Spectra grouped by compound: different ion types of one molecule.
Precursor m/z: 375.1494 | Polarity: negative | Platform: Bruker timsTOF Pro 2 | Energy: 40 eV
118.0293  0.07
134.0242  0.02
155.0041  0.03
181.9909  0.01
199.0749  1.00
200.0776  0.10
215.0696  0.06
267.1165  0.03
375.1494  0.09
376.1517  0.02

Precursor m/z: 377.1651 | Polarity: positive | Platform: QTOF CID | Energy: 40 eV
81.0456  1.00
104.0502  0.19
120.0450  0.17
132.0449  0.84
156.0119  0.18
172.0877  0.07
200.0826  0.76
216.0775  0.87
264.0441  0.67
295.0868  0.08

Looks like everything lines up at 376.1567 from 375.1494 as [M-H]-; 376.1578 from 377.1651 as [M+H]+ neutral.
Question: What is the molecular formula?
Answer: C18H24N4O3S
Question: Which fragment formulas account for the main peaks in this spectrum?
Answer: from the [M-H]- precursor, 118.0293 C7H4NO-
Question: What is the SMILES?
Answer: CN(C1CCCCC1)S(=O)(=O)c1ccc(NC(=O)Cn2cccn2)cc1
